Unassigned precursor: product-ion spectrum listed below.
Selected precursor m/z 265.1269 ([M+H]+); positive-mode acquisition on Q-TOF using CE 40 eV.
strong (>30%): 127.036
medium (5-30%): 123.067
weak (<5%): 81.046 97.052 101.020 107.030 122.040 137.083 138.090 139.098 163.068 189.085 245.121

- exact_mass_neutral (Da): 264.1187
- Which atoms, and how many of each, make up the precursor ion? C13H15F2N4+
- What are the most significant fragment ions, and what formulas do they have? 137.083 C6H9N4+; 127.036 C7H5F2+; 123.067 C5H7N4+
- what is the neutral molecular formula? C13H14F2N4
- SMILES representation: Cn1c(NCc2ccc(F)c(F)c2)nnc1C1CC1
- Putative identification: 5-cyclopropyl-N-[(3,4-difluorophenyl)methyl]-4-methyl-4H-1,2,4-triazol-3-amine
